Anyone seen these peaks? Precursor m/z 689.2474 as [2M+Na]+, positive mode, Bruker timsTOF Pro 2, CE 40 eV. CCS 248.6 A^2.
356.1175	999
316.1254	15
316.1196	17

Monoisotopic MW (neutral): 333.1289
Which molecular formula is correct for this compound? C17H17F2N3O2
